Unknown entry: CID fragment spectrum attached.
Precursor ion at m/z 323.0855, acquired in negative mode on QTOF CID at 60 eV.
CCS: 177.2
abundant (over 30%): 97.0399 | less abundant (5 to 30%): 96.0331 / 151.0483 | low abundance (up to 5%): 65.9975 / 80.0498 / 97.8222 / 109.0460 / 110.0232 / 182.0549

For [M-H]- the neutral molecule weighs 323.0855 + 1.0073 = 324.0928.
formula_candidates=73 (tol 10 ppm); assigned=C15H17FN2O3S; error=-5.0 ppm; rdbe=8
Going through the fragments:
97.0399 C4H5N2O-, loss of C11H11FO2S
96.0331 C4H4N2O-, loss of C11H12FO2S
65.9975 C3NO-, loss of C12H16FNO2S
Solution: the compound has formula C15H17FN2O3S and SMILES Cc1cc(NC(=O)C(C)S(=O)Cc2ccc(C)c(F)c2)on1.
